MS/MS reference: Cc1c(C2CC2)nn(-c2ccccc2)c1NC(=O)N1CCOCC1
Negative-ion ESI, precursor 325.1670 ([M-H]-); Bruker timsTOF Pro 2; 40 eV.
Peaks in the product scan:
tall: 212.120 [C13H14N3-]
medium: 86.061 [C4H8NO-]; 159.058; 238.098 [C14H12N3O-]; 325.166 [C18H21N4O2-]
short: 240.111; 295.155 [C17H19N4O-]
CCS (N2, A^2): 184.9
